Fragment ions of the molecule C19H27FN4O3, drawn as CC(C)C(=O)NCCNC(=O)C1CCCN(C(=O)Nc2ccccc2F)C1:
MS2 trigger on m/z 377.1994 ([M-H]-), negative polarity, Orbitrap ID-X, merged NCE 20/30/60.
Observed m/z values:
{"peak_list": {"41.9980": 3,"58.0293": 5,"86.0605": 21,"101.0715": 4,"127.0871": 15,"129.1027": 24,"170.1292": 11,"171.1131": 3,"240.1717": 100,"377.2012": 3}}
